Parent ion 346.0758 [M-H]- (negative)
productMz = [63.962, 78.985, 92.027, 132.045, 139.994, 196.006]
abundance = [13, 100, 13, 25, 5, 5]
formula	C17H17NO5S
fragments	196.006 C8H6NO3S-, 139.994 C6H4O2S-, 132.045 C8H6NO-, 78.985 CH3O2S-, 63.962 O2S-
smiles	C(Cc1ccccc1)(NC(=O)c1cccc(S(C)(=O)=O)c1)C(=O)O
instrument	Bruker timsTOF Pro 2
collision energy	60 eV
ccs	182.8
